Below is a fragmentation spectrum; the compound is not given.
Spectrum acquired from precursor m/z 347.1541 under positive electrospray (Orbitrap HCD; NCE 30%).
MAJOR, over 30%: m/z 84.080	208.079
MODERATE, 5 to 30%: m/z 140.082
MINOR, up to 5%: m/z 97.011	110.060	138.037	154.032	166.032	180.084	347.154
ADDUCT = [M+H]+
NEUTRAL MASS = 346.1463
PRECURSOR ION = C17H23N4O2S+
FRAGMENTS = 208.079 C11H14NOS+; 180.084 C10H14NS+; 166.032 C8H8NOS+; 140.082 C6H10N3O+; 110.060 C6H8NO+; 84.080 C5H10N+
FORMULA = C17H22N4O2S
SMILES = CN(C)c1nccnc1OC1CCCN(C(=O)Cc2cccs2)C1
